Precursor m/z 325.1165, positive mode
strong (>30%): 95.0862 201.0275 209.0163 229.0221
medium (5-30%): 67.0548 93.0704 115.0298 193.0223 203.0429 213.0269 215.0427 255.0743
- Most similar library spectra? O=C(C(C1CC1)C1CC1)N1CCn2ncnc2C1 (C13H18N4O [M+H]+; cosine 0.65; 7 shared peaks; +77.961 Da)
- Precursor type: [M+H]+
- Candidate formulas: C16H15F3N2O2 (+2.0 ppm), C8H19F3N4O4S (+4.1 ppm), C19H14F2N2O (+5.6 ppm), C9H18FN6O4P (-5.8 ppm), C12H22Cl2N4O2 (-8.5 ppm); 63 CHNOPSFCl formulas within 10 ppm
- Molecular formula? C16H15F3N2O2
- Can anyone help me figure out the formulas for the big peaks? 229.0221 C9H4F3N2O2+, 209.0163 C9H3F2N2O2+, 201.0275 C8H4F3N2O+, 95.0862 C7H11+, 67.0548 C5H7+
- Record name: 2,2-dicyclopropyl-N-[2-(trifluoromethyl)-1,3-benzoxazol-4-yl]acetamide
- Structure, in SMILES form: O=C(Nc1cccc2oc(C(F)(F)F)nc12)C(C1CC1)C1CC1
- Instrument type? Bruker timsTOF Pro 2
- Energy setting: 40 eV
- CCS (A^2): 169.2
